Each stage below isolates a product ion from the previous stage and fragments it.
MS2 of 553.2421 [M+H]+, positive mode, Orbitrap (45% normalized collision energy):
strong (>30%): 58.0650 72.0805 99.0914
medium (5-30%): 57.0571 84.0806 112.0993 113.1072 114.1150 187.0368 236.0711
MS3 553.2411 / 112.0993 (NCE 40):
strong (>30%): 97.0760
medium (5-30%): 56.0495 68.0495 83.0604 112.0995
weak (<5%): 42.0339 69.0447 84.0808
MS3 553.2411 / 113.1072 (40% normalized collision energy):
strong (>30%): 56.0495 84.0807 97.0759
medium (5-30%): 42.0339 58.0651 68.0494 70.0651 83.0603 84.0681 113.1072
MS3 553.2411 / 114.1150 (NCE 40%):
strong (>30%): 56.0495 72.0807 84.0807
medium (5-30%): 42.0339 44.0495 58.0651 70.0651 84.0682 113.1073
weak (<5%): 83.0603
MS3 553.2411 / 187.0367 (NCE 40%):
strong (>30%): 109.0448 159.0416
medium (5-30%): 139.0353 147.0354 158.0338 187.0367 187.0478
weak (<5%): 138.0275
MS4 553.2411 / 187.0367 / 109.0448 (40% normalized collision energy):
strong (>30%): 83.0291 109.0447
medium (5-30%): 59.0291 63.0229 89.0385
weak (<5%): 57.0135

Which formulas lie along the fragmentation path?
C30H32F3N4O3+, minus C24H20F3N2O3 gives C6H12N2+
C30H32F3N4O3+, minus C24H19F3N2O3 gives C6H13N2+
C30H32F3N4O3+, minus C24H18F3N2O3 gives C6H14N2+
C30H32F3N4O3+, minus C21H26N4O2 gives C9H6F3O+
What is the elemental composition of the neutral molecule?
C30H31F3N4O3
So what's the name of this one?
DDR1-IN-1
Annotation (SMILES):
CCN1CCN(Cc2ccc(C(=O)Nc3ccc(C)c(Oc4ccc5c(c4)CC(=O)N5)c3)cc2C(F)(F)F)CC1
